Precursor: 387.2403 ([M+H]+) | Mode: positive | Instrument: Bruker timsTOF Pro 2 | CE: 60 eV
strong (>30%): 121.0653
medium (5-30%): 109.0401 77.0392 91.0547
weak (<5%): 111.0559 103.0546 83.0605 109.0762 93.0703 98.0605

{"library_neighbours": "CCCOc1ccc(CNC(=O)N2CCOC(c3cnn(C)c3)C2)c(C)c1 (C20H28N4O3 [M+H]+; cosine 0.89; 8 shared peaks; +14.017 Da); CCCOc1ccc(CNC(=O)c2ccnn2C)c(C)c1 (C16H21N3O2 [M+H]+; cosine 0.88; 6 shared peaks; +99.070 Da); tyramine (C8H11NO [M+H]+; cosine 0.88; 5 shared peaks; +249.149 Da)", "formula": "C21H30N4O3", "smiles": "Cn1cc(C2(C)CN(C(=O)NCc3ccc(OCCC)cc3C)CCO2)cn1"}
